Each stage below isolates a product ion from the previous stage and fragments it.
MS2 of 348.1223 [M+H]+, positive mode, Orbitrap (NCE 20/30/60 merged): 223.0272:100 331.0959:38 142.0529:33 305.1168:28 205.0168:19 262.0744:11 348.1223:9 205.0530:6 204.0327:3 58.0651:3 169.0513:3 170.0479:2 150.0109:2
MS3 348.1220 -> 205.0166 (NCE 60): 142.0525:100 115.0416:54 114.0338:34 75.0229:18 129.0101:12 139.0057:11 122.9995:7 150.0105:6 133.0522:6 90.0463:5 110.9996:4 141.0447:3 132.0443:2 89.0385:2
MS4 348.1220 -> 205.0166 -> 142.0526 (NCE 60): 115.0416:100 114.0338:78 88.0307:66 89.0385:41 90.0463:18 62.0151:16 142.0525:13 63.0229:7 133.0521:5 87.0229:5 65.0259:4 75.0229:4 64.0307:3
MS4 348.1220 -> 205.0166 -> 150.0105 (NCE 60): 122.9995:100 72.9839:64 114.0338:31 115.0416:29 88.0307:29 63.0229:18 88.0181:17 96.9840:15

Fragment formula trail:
C16H19ClN5O2+ -(C6H13N3O)-> C10H6ClN2O+ -(CClO)-> C9H6N2+
C16H19ClN5O2+ -(C6H13N3O)-> C10H6ClN2O+ -(C2HNO)-> C8H5ClN+
Formula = C16H18ClN5O2
Smiles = NC(=O)N1CCCN(C(=O)c2ccn(-c3ccc(Cl)cc3)n2)CC1
